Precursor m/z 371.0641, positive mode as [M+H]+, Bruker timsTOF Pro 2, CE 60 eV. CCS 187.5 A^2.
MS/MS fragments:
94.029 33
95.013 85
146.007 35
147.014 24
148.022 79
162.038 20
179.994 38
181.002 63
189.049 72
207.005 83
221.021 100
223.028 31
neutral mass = 370.0558
fragments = 221.021 C10H9N2S2+, 207.005 C9H7N2S2+, 189.049 C10H9N2S+, 147.014 C8H5NS+, 146.007 C8H4NS+
formula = C17H14N4O2S2
groups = thioether; furan; thiophene; pyrimidine
smiles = Cc1nc(SCc2noc(-c3ccco3)n2)c2c3c(sc2n1)CCC3
